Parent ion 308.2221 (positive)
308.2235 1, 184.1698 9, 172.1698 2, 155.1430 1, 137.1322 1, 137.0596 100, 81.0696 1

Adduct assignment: [M+H]+
Best-fit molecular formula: C18H29NO3
Which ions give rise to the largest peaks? 184.1698 C11H22NO+, 137.0596 C8H9O2+
What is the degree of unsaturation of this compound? 5
How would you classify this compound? Phenols / Methoxyphenols
What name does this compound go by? Dihydrocapsaicin
Predicted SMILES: COc1cc(CNC(=O)CCCCCCC(C)C)ccc1O
From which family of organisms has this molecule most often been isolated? Solanaceae
Instrument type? Orbitrap ID-X
CE: NCE 15
